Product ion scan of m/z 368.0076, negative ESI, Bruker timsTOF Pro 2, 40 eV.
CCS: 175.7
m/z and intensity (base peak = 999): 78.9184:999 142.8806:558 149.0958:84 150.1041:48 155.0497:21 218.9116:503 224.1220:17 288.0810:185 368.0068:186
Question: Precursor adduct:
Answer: [M-H]-
Question: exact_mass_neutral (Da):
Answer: 369.0147
Question: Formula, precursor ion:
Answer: C14H15BrN3O2S-
Question: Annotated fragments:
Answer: 288.0810 C14H14N3O2S-, 218.9116 C6H4BrO2S-, 150.1041 C8H12N3-, 78.9184 Br-
Question: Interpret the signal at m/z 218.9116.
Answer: C6H4BrO2S-
Question: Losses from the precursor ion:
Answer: BrH (hydrogen bromide) to 288.0810
Question: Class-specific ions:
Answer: 78.9184 = bromide
Question: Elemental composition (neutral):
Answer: C14H16BrN3O2S
Question: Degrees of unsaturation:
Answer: 8
Question: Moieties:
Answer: aniline nitrogen, sulfonamide, benzene ring, pyrazole, aryl bromide
Question: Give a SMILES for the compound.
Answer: O=S(=O)(Nc1cc(C2CCCC2)[nH]n1)c1ccccc1Br
